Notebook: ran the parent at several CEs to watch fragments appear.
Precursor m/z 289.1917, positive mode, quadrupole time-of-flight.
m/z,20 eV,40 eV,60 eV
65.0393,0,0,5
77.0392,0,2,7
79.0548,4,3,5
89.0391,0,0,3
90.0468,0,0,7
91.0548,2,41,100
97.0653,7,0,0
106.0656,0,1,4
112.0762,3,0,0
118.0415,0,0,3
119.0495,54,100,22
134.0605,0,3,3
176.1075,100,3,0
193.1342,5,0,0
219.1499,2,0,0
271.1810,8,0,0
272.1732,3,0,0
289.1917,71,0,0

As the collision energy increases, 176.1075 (C11H14NO+) gives way to 91.0548 (C7H7+) as the dominant ion.
{"adduct": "[M+H]+", "formula": "C17H24N2O2", "smiles": "CCCNC(=O)c1cccc(CNC2CC3CCC2O3)c1"}
